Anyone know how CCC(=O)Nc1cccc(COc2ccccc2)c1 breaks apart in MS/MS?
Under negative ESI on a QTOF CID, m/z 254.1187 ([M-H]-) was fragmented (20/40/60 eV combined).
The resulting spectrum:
93.0348   28 (C6H5O-)
105.0586   8 (C7H7N-)
132.0447   24 (C8H6NO-)
161.0843   100 (C10H11NO-)
198.0919   50 (C13H12NO-)
254.1194   93 (C16H16NO2-)
